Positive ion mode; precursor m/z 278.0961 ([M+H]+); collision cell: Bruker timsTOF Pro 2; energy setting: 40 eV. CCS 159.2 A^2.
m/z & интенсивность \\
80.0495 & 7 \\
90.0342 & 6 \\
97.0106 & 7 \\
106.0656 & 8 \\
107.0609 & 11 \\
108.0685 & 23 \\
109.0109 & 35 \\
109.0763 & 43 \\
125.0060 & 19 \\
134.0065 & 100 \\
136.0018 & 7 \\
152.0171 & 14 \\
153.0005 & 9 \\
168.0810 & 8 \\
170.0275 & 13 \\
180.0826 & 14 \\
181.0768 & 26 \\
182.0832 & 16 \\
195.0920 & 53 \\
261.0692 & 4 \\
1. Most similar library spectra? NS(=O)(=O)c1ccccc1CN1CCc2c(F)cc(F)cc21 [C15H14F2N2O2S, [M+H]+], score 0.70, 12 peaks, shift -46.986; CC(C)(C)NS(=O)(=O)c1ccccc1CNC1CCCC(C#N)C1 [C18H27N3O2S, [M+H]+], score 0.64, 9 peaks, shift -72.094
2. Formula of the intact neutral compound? C13H15N3O2S
3. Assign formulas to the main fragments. 109.0763 C6H9N2+; 109.0109 C6H5S+; 108.0685 C6H8N2+
4. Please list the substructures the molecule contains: primary amine, sulfonamide, benzene ring, pyridine
5. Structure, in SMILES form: Cc1ccncc1NS(=O)(=O)c1ccccc1CN
